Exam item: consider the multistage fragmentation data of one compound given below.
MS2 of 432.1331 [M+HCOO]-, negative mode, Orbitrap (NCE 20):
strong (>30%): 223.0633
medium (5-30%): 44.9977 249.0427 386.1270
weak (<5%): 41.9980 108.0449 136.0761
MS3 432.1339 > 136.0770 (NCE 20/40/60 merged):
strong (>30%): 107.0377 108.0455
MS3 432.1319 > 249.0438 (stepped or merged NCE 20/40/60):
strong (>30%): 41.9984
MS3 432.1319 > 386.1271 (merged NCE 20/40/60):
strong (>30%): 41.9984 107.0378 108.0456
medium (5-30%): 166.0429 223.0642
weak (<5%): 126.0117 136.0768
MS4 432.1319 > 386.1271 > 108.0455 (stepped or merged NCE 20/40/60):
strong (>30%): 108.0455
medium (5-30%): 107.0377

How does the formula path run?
C21H23ClN3O5- -(C13H13ClN2O4)-> C8H10NO-
C21H23ClN3O5- -(C9H13NO3)-> C12H10ClN2O2-
C21H23ClN3O5- -(CH2O2)-> C20H21ClN3O3- -(C14H15ClN2O2)-> C6H6NO-
1. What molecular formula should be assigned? C20H22ClN3O3
2. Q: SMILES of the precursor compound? CCOc1ccccc1NC(=O)NCC1CC(=O)N(c2ccc(Cl)cc2)C1
